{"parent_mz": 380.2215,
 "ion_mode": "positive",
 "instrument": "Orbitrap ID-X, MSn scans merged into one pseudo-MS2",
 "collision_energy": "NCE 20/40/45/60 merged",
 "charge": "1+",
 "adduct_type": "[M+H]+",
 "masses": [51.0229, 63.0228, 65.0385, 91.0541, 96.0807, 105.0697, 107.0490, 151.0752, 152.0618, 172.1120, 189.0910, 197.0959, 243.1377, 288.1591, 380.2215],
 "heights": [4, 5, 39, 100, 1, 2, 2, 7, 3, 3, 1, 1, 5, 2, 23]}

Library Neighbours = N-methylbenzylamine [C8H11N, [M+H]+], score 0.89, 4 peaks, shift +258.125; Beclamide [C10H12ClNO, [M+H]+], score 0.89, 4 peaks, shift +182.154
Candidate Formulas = C16H30F5NO3 (-1.0 ppm), C24H29NO3 (-1.4 ppm), C15H31FN5O3P (-1.7 ppm), C17H34FN3OS2 (+3.9 ppm), C21H30FNO4 (-4.4 ppm); 23 CHNOPSFCl formulas within 5 ppm
Formula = C24H29NO3
Precursor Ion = C24H30NO3+
Fragments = 243.1377 C16H19O2+; 151.0752 C9H11O2+; 91.0541 C7H7+; 65.0385 C5H5+; 63.0228 C5H3+; 51.0229 C4H3+
Class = Piperidines / Benzylpiperidines
Smiles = COc1cc2c(cc1OC)C(=O)C(CC1CCN(Cc3ccccc3)CC1)C2
Name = donepezil
